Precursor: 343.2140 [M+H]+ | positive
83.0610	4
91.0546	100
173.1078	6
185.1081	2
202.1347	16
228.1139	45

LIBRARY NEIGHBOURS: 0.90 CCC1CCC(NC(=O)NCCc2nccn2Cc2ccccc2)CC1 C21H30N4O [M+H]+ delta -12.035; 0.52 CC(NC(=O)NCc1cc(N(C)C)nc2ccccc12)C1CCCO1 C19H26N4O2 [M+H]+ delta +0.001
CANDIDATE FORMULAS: C13H28F2N4O4 (-3.3 ppm), C19H26N4O2 (+3.4 ppm), C11H30N6O4S (+5.3 ppm); 32 CHNOPSFCl formulas within 10 ppm
FORMULA: C19H26N4O2
FRAGMENTS: 228.1139 C13H14N3O+, 202.1347 C12H16N3+, 91.0546 C7H7+
DIAGNOSTIC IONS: 91.0546 = benzyl/tropylium
SMILES: O=C(NCCc1nccn1Cc1ccccc1)NC1(CO)CCCC1
INSTRUMENT: Bruker timsTOF Pro 2
COLLISION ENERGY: 40 eV
CCS: 186.3
